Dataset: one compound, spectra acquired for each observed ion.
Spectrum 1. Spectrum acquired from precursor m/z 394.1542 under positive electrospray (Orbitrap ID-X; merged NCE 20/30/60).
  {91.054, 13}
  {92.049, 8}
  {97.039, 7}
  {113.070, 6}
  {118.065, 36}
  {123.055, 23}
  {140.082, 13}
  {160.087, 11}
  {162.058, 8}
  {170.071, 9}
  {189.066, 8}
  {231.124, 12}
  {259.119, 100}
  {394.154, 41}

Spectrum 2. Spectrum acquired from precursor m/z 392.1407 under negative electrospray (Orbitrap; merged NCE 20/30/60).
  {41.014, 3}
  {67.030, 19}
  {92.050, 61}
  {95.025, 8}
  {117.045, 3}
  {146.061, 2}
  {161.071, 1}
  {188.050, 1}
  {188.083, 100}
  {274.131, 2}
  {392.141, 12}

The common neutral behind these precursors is 393.1469 from 394.1542 as [M+H]+, 393.1480 from 392.1407 as [M-H]-.
Question: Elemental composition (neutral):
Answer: C17H23N5O4S
Question: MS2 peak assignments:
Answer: from the [M-H]- precursor, 188.083 C10H10N3O-, 117.045 C7H5N2-, 95.025 C4H3N2O-, 92.050 C6H6N-, 67.030 C3H3N2-
Question: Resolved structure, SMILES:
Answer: CC1N=C(C(=O)NCCN2CCS(=O)(=O)CC2)NN(c2ccccc2)C1=O
